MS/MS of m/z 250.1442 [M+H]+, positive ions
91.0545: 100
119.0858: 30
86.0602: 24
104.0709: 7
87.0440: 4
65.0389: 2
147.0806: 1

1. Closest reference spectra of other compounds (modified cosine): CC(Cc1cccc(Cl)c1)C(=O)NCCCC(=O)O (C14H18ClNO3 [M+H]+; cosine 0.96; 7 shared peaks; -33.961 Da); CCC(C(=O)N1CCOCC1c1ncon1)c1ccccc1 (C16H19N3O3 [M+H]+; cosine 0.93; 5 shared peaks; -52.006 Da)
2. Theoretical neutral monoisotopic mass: 249.1365
3. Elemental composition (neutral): C14H19NO3
4. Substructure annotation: carboxylic acid; amide; benzene ring
5. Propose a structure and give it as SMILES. CC(Cc1ccccc1)C(=O)NCCCC(=O)O
6. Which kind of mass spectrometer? Bruker timsTOF Pro 2
7. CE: stepped 20/40/60 eV
8. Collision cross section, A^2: 154.6
